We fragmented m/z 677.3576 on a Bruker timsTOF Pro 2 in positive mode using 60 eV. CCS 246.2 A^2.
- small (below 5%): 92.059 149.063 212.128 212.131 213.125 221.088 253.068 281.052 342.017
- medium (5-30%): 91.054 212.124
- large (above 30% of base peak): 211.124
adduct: [2M+H]+
formula: C19H22N4O2
diagnostic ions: 91.054 = benzyl/tropylium
smiles: O=C1CCC(C(=O)NC2CCCc3c2cnn3Cc2ccccc2)N1
